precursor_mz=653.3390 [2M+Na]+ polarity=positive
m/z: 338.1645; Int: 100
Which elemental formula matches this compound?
C18H22FN3O
Interpreted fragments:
338.1645 C18H22FN3NaO+
RDBE:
9
Instrument:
Bruker timsTOF Pro 2
Collision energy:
40 eV
CCS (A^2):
240.6
